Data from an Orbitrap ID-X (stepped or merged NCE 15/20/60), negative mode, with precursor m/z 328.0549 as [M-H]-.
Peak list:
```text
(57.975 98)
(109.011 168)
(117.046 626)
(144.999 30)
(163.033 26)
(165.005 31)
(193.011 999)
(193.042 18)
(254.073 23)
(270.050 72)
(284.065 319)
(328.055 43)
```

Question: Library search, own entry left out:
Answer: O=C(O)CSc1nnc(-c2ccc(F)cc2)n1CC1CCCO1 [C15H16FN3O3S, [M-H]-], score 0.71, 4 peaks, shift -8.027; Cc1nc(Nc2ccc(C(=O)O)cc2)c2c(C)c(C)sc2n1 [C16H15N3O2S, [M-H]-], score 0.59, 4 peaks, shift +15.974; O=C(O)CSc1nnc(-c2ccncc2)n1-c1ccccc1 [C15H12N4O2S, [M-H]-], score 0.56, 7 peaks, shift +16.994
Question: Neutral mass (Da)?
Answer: 329.0634
Question: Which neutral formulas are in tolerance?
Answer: C18H13ClFNO2 (+0.9 ppm), C16H9F2N3O3 (+3.0 ppm), C16H12FN3O2S (-3.8 ppm), C10H20ClN3O3S2 (-3.9 ppm); 41 CHNOPSFCl formulas within 5 ppm
Question: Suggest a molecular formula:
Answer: C16H12FN3O2S
Question: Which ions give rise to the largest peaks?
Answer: 284.065 C15H11FN3S-; 270.050 C14H9FN3S-
Question: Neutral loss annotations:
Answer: CO2 (carbon dioxide) to 284.065
Question: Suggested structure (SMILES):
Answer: O=C(O)CSc1nnc(-c2ccc(F)cc2)n1-c1ccccc1
